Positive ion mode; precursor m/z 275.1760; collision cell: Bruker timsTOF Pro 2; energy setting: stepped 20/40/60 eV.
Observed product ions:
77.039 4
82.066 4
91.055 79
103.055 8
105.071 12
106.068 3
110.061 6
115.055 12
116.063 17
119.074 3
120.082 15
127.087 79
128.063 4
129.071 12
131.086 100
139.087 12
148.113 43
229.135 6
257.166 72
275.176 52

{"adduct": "[M+H]+", "neutral_mass": "274.1681", "precursor_ion": "C16H23N2O2+", "fragments": "131.086 C10H11+; 127.087 C6H11N2O+; 91.055 C7H7+", "diagnostic_ions": "91.055 = benzyl/tropylium", "formula": "C16H22N2O2", "rdbe": "7", "groups": "amide, alcohol, nitrile, benzene ring", "smiles": "c1(C(CCO)CNC(=O)CC(C)(C)C#N)ccccc1"}
